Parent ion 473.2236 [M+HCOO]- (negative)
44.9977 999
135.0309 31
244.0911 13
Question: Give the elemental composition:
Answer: C23H32N4O2S
Question: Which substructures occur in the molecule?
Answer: amide; methoxy; benzene ring; piperidine
Question: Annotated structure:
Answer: COCCCNC(=O)C1CCN(c2ccc(Sc3ccc(C(C)C)cc3)nn2)CC1
Question: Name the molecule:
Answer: N-(3-METHOXYPROPYL)-1-(6-{[4-(PROPAN-2-YL)PHENYL]SULFANYL}PYRIDAZIN-3-YL)PIPERIDINE-4-CARBOXAMIDE
Question: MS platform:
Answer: Orbitrap ID-X, MSn scans merged into one pseudo-MS2
Question: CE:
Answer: NCE 15/20/40/60 merged
